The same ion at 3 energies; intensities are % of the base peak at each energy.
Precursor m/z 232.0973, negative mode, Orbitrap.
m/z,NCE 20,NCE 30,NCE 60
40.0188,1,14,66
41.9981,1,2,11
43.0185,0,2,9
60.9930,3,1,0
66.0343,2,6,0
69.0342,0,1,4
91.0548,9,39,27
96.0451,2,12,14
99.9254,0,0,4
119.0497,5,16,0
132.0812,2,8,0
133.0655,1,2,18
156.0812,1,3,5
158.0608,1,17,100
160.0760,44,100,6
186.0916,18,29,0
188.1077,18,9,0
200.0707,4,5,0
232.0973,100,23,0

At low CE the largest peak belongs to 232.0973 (C13H14NO3-); by high CE, 158.0608 (C10H8NO-) is largest.
Q: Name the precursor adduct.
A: [M-H]-
Q: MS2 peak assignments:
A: 188.1077 C12H14NO-; 186.0916 C12H12NO-; 160.0760 C10H10NO-; 158.0608 C10H8NO-; 133.0655 C9H9O-; 119.0497 C8H7O-; 96.0451 C5H6NO-; 91.0548 C7H7-
Q: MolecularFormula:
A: C13H15NO3
Q: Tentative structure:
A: Cc1cccc(C(=O)N2CCCC2C(=O)O)c1
